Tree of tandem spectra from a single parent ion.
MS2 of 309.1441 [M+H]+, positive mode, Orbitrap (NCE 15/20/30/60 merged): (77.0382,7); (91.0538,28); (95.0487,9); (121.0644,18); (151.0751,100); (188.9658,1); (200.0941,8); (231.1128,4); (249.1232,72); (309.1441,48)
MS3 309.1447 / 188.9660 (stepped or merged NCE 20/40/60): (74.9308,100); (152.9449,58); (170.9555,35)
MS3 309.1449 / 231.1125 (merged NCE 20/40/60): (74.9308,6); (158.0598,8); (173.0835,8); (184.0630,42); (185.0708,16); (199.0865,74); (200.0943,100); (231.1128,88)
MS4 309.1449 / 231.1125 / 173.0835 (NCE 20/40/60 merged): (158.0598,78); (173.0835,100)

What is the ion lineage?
C15H21N2O5+, minus C2H6O3 gives C13H15N2O2+, minus C2H4NO gives C11H11NO+
Formula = C15H20N2O5
Smiles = COc1cc(CN2CCNC(=O)C2CC(=O)O)cc(OC)c1
